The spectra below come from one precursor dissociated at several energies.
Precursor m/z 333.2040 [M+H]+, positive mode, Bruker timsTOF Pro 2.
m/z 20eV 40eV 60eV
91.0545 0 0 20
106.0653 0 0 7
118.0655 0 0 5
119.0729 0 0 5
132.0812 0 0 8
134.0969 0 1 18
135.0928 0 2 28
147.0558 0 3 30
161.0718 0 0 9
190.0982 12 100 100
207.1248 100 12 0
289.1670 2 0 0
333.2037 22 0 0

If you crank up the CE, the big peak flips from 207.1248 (C10H15N4O+) to 190.0982 (C10H12N3O+).
{"fragments": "207.1248 C10H15N4O+; 190.0982 C10H12N3O+; 147.0558 C8H7N2O+; 135.0928 C8H11N2+", "formula": "C16H24N6O2", "smiles": "C1CCC(c2cc(C(N)=O)[nH]n2)CN1Cc1nc(C(C)(C)C)no1"}
